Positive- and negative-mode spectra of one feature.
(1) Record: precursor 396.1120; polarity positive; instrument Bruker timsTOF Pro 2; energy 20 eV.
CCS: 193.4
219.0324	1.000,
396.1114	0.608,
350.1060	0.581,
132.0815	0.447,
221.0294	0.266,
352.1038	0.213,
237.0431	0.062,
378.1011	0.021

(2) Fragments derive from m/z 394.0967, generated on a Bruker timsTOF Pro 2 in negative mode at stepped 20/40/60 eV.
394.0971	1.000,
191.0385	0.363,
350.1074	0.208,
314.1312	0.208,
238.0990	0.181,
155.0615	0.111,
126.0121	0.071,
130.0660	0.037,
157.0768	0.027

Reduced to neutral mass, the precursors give 395.1047 from 396.1120 as [M+H]+; 395.1040 from 394.0967 as [M-H]-.
formula: C21H18ClN3O3
fragments: from the [M+H]+ precursor, 350.1060 C20H17ClN3O+, 219.0324 C11H8ClN2O+, 132.0815 C9H10N+
smiles: Cc1cc(C(=O)N2Cc3ccccc3CC2C(=O)O)nn1-c1ccccc1Cl
